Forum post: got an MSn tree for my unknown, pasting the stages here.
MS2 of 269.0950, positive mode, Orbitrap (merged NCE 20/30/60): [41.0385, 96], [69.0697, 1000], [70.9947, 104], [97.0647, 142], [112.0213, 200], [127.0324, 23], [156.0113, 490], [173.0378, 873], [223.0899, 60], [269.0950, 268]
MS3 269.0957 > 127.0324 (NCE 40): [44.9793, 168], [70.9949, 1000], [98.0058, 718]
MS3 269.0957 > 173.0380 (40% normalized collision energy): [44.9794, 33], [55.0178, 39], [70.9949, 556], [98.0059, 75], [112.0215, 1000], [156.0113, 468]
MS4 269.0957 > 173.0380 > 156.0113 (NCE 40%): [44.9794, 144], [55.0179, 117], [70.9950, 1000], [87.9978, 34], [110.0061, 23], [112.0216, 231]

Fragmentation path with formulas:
C12H17N2O3S+ -(C7H10O3)-> C5H7N2S+
C12H17N2O3S+ -(C6H8O)-> C6H9N2O2S+ -(H3N)-> C6H6NO2S+
- Which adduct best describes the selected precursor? [M+H]+
- Composition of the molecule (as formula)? C12H16N2O3S
- Structure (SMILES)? O=C(O)Cc1csc(CNC(=O)C2CCCC2)n1
